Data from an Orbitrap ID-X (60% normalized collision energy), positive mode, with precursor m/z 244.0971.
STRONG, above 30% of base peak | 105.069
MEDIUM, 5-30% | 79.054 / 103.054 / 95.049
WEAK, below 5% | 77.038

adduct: [M+H]+
neutral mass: 243.0895
precursor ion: C14H14NO3+
diagnostic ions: 77.038 = phenyl
formula: C14H13NO3
groups: carboxylic acid, benzene ring, pyridine
smiles: c1c(C)cccc1Cn1cccc(C(=O)O)c1=O
